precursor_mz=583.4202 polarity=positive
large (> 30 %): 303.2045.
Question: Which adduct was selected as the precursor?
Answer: [2M+Na]+
Question: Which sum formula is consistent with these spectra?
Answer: C16H28N2O2
Question: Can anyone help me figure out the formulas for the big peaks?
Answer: 303.2045 C16H28N2NaO2+
Question: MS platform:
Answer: Bruker timsTOF Pro 2
Question: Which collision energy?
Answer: 60 eV
Question: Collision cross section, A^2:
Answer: 247.4
